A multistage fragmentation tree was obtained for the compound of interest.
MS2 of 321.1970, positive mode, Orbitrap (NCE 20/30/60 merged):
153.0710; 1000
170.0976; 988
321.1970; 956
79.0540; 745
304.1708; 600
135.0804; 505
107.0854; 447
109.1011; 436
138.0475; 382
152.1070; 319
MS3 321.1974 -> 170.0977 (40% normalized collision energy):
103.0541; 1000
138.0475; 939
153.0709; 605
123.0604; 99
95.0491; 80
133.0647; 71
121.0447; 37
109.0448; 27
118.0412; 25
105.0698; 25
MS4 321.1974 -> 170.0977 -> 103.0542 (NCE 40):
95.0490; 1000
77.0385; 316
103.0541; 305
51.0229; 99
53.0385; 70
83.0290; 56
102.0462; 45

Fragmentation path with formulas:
C18H26FN2O2+ -(C9H13NO)-> C9H13FNO+ -(CH6FNO)-> C8H7+
Question: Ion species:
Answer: [M+H]+
Question: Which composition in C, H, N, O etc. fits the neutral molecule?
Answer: C18H25FN2O2
Question: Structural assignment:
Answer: c1c(F)ccc(OC)c1CCNC(=O)C1CC12CCC(N)CC2
